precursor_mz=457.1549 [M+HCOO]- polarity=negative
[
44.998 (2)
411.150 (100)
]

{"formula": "C21H24N4O3S", "fragments": "411.150 C21H23N4O3S-", "neutral_losses": "CH2O2 (formic acid from the adduct) to 411.150", "smiles": "O=S(=O)(c1cn(CC)cn1)N1CCC(C(=O)Nc2cccc3ccccc23)CC1", "name": "1-[(1-ETHYL-1H-IMIDAZOL-4-YL)SULFONYL]-N-(NAPHTHALEN-1-YL)PIPERIDINE-4-CARBOXAMIDE", "instrument": "Orbitrap ID-X", "collision_energy": "NCE 15"}
